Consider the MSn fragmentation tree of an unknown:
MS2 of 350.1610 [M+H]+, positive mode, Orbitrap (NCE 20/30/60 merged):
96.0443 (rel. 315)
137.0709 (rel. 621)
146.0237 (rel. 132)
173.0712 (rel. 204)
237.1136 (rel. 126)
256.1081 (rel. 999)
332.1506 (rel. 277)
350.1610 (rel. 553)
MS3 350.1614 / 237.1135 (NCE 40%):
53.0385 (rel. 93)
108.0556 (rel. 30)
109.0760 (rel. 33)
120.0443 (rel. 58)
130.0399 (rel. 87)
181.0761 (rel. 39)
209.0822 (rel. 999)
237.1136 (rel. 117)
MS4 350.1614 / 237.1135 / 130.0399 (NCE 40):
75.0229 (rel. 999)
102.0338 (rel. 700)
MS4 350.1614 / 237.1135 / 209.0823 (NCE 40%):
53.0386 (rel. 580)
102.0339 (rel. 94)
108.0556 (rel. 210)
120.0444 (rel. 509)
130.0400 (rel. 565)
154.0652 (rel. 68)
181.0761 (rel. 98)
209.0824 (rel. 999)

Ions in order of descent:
C19H20N5O2+, minus C5H7NO2 gives C14H13N4+, minus C2H4 gives C12H9N4+
Question: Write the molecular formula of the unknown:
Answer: C19H19N5O2
Question: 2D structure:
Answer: CCn1nc(C)cc1C(=O)Nc1cccc(C(=O)Nc2ccccn2)c1
